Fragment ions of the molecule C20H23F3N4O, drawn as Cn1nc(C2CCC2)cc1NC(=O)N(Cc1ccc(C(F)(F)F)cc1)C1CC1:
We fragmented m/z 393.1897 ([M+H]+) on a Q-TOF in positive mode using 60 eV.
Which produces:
109.0445 / 2 C7H6F+; 150.0670 / 100 C7H8N3O+; 159.0427 / 9 C8H6F3+; 178.0982 / 8 C9H12N3O+
